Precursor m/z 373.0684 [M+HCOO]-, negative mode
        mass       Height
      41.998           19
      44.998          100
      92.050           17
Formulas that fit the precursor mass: C16H18ClFO2S (+0.6 ppm), C17H16N2OS2 (-0.6 ppm), C8H14ClFN6O5 (+1.1 ppm), C9H10ClFN10O (-2.9 ppm), C10H14F2N2O8 (-5.0 ppm); 45 CHNOPSFCl formulas within 5 ppm. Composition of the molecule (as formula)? C17H16N2OS2. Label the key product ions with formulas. 92.050 C6H6N-, 41.998 CNO-. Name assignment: 3-(2-{[2,2'-bithiophene]-5-yl}ethyl)-1-phenylurea. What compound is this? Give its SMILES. O=C(NCCc1ccc(-c2cccs2)s1)Nc1ccccc1. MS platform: Orbitrap ID-X. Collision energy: NCE 60%.
